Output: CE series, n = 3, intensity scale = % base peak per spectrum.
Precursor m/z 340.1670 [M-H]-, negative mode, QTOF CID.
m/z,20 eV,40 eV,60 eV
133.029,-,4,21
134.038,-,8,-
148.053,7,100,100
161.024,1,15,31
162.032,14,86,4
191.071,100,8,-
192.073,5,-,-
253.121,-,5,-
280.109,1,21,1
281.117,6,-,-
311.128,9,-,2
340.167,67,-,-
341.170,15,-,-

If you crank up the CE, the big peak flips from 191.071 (C11H11O3-) to 148.053 (C7H6N3O-).
Fragments	280.109 C16H14N3O2-, 191.071 C11H11O3-, 148.053 C7H6N3O-, 133.029 C8H5O2-
Formula	C19H23N3O3
Smiles	CCOc1ccc2c(c1)CC(C(=O)Nc1cn(C)nc1C1CC1)CO2
Name	N-(3-cyclopropyl-1-methyl-1H-pyrazol-4-yl)-6-ethoxy-3,4-dihydro-2H-1-benzopyran-3-carboxamide
